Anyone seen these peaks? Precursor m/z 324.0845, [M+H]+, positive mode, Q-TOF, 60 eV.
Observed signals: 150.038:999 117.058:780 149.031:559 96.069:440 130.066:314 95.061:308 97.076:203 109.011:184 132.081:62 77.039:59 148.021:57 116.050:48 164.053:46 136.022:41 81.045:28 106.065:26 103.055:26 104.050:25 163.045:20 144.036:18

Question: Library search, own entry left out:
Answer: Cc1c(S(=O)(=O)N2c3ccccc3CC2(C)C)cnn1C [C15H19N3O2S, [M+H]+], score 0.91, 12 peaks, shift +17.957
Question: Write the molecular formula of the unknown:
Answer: C14H17N3O2S2
Question: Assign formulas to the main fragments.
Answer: 150.038 C8H8NS+; 149.031 C8H7NS+; 117.058 C8H7N+
Question: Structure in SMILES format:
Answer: Cc1n[nH]c(C)c1S(=O)(=O)N1c2ccccc2SCC1C
